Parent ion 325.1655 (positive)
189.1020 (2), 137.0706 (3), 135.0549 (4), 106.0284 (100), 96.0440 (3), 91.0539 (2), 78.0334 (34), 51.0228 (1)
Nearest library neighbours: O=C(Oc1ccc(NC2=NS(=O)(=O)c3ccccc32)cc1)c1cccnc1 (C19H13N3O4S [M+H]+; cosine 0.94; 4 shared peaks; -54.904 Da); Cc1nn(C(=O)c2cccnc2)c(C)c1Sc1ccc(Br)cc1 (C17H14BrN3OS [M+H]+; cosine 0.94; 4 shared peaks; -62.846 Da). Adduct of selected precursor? [M+H]+. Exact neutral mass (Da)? 324.1586. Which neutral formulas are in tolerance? C10H21F5N4O2 (-0.8 ppm), C18H20N4O2 (-1.2 ppm), C13H20F4N4O (+2.8 ppm), C11H20N10S (-3.4 ppm), C15H26F2O3S (+3.6 ppm); 19 CHNOPSFCl formulas within 5 ppm. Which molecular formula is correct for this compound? C18H20N4O2. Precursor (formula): C18H21N4O2+. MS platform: Orbitrap ID-X. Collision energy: NCE 60.
